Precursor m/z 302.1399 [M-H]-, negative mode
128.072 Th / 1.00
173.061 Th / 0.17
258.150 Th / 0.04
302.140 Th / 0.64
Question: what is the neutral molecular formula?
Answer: C17H21NO4
Question: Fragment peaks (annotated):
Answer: 258.150 C16H20NO2-, 173.061 C11H9O2-, 128.072 C6H10NO2-
Question: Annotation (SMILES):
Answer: O=C(O)C1CCCN(C(=O)C2CCCc3c(O)cccc32)C1
Question: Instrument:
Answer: Orbitrap ID-X
Question: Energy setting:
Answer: NCE 20%
